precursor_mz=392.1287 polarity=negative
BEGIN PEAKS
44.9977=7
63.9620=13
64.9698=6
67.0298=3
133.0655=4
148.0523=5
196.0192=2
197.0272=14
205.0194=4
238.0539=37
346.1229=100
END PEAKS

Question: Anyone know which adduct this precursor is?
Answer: [M+HCOO]-
Question: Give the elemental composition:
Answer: C17H21N3O3S
Question: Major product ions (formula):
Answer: 346.1229 C17H20N3O3S-, 238.0539 C11H12NO3S-, 197.0272 C9H9O3S-, 64.9698 HO2S-, 63.9620 O2S-
Question: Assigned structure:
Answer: CC1Cc2cc(S(=O)(=O)NC3CC(Cn4cccn4)C3)ccc2O1
Question: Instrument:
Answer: Orbitrap ID-X, MSn scans merged into one pseudo-MS2
Question: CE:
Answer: merged NCE 15/20/40/60
